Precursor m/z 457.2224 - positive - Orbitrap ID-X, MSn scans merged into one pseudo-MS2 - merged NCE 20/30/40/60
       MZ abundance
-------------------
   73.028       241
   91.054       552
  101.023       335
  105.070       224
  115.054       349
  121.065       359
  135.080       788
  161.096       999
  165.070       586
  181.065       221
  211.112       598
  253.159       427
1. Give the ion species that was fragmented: [M+H-H2O]+
2. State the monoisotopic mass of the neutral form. 474.2254
3. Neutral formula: C26H34O8
4. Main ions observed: 211.112 C15H15O+, 161.096 C11H13O+, 135.080 C9H11O+
5. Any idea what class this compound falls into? Pregnane steroids
6. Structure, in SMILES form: CC1CC2C(C(O)CC3(C)C2CCC3(O)C(=O)COC(=O)CCC(=O)O)C2(C)C=CC(=O)C=C12
7. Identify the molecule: Methylprednisolone hemisuccinate
